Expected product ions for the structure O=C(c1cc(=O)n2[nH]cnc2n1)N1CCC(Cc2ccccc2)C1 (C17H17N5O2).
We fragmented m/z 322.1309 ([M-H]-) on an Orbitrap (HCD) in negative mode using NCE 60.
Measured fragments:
intense, > 30 % at m/z 109.0151	230.0677 [C10H8N5O2-].
moderate, 5–30 % at m/z 66.0092	93.0202	106.0281 [C4H2N4-]	134.0228 [C5H2N4O-]	135.0306 [C5H3N4O-]	190.0364 [C7H4N5O2-].
